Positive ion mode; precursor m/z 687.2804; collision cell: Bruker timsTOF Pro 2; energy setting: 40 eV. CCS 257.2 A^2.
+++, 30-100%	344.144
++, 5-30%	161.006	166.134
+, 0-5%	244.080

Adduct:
[2M+H]+
Neutral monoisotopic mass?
343.1354
Which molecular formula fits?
C18H21N3O2S
Resolved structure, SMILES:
c12ccsc1ccc(C(=O)N1CCC(N3CCCNC3=O)CC1)c2
